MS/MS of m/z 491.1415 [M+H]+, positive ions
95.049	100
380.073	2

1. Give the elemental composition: C22H26N4O5S2
2. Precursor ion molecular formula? C22H27N4O5S2+
3. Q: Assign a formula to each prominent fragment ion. 95.049 C6H7O+
4. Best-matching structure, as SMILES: c1cc(CNC(=O)C2CCN(S(=O)(=O)c3cc(-c4noc(C5CC5)n4)sc3C)CC2)oc1C
5. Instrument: Orbitrap ID-X
6. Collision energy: NCE 20%
